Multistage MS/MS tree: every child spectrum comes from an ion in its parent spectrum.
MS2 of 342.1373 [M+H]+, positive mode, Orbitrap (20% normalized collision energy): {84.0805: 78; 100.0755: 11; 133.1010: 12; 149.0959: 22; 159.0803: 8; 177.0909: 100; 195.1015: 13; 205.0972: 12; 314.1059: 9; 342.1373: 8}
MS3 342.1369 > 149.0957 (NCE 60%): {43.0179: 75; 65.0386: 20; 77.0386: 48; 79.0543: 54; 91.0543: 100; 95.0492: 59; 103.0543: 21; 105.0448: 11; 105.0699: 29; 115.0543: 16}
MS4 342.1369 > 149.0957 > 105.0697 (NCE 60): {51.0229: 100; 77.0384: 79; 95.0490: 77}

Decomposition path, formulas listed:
C16H24NO5S+ -(C6H11NO4S)-> C10H13O+ -(C2H4O)-> C8H9+
Molecular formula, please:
C16H23NO5S
Give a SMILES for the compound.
Cc1cc(C)c(S(=O)(=O)N(C)C2CCOC2)c(C)c1CC(=O)O
